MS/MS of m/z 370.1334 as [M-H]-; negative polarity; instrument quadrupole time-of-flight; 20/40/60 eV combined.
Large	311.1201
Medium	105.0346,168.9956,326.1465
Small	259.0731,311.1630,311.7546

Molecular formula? C17H25NO6S
Groups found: carboxylic acid; methoxy; sulfonamide; benzene ring
Give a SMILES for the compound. COc1ccc(CC(=O)O)cc1S(=O)(=O)N(C)C1CCC(OC)CC1
